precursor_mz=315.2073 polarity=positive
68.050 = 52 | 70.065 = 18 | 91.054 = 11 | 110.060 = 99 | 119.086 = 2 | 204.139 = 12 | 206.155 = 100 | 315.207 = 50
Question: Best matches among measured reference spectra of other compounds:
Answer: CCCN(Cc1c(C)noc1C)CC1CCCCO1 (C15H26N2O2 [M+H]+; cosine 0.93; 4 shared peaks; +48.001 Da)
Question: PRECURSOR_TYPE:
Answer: [M+H]+
Question: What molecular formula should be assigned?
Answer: C19H26N2O2
Question: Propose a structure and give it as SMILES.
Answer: Cc1noc(C)c1CN1CCC(OCCCc2ccccc2)C1
Question: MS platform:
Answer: Bruker timsTOF Pro 2
Question: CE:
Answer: stepped 20/40/60 eV
Question: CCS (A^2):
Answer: 176.7
